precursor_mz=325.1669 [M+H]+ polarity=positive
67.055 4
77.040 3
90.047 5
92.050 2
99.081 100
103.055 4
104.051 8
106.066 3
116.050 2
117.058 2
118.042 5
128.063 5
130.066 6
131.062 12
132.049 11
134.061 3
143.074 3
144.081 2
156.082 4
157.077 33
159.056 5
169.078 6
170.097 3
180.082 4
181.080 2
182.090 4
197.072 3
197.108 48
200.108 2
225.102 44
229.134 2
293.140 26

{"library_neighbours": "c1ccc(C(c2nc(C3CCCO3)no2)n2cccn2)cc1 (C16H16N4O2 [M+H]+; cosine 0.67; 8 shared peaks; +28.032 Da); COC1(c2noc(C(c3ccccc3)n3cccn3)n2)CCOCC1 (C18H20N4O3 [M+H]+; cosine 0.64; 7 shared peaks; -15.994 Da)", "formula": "C18H20N4O2", "fragments": "225.102 C14H13N2O+, 197.108 C13H13N2+, 99.081 C6H11O+", "diagnostic_ions": "77.040 = phenyl", "smiles": "COC1(c2noc(C(c3ccccc3)n3cccn3)n2)CCCC1", "instrument": "Bruker timsTOF Pro 2", "collision_energy": "stepped 20/40/60 eV"}
